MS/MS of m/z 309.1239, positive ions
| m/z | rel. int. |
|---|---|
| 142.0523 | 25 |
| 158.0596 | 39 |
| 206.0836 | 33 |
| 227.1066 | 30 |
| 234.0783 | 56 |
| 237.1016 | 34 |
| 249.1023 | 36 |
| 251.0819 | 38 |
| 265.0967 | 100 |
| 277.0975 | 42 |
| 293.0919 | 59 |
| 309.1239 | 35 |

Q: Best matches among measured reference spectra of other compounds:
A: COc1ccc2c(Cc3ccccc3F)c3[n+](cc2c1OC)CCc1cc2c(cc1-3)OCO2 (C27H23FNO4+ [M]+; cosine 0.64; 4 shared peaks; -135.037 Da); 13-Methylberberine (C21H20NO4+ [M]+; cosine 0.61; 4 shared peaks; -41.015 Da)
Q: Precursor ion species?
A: [M+H]+
Q: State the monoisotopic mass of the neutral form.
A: 308.1161
Q: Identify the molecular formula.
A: C18H16N2O3
Q: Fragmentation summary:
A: 293.0919 C17H13N2O3+, 277.0975 C17H13N2O2+, 265.0967 C16H13N2O2+, 251.0819 C15H11N2O2+, 249.1023 C16H13N2O+, 237.1016 C15H13N2O+, 234.0783 C15H10N2O+, 142.0523 C9H6N2+
Q: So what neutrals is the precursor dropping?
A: CH4O (methanol) to 277.0975
Q: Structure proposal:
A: COc1ccc(-c2cncnc2-c2ccc(OC)cc2O)cc1
Q: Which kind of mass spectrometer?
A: Orbitrap ID-X
Q: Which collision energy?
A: 60% (normalized)
